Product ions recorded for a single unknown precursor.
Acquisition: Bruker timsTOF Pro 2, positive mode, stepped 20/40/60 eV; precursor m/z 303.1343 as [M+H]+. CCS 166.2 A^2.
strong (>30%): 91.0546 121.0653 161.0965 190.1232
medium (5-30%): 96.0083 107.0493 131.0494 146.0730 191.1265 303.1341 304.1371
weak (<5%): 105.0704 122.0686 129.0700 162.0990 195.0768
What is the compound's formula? C16H18N2O4
Substructure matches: carboxylic acid; methoxy; tertiary amine; benzene ring; pyrrolidine
SMILES: COc1ccccc1C1CCCN1Cc1nc(C(=O)O)co1
